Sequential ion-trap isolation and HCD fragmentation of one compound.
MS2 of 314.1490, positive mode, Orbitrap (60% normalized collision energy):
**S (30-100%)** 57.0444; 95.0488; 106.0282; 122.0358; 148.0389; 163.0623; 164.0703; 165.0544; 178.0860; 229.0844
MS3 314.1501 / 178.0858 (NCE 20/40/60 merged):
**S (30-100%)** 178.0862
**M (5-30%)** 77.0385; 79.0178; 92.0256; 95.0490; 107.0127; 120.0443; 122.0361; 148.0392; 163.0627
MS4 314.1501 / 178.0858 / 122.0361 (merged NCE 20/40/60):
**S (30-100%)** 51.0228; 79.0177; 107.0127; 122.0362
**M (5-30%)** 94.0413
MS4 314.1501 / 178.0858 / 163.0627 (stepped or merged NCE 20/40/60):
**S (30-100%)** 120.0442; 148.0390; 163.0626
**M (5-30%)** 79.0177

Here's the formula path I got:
C17H20N3O3+, minus C7H8N2O gives C10H12NO2+, minus C3H6N gives C7H6O2+
C17H20N3O3+, minus C7H8N2O gives C10H12NO2+, minus CH3 gives C9H9NO2+
adduct	[M+H]+
formula	C17H19N3O3
smiles	COc1ccc(C(C)=NNC(=O)Nc2ccccc2)c(OC)c1
